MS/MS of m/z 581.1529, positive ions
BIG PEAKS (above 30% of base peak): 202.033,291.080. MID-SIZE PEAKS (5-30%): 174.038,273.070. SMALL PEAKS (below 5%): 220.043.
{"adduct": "[2M+H]+", "neutral_mass": "290.0725", "formula": "C14H14N2O3S", "precursor_ion": "C28H29N4O6S2+", "fragments": "202.033 C11H8NOS+; 174.038 C10H8NS+", "rdbe": "9", "smiles": "c1ccc(C(=O)NCCC(=O)O)cc1-c1csc(C)n1", "name": "3-{[3-(2-methyl-1,3-thiazol-4-yl)phenyl]formamido}propanoic acid", "instrument": "Bruker timsTOF Pro 2", "collision_energy": "20/40/60 eV combined", "ccs": "221.7"}
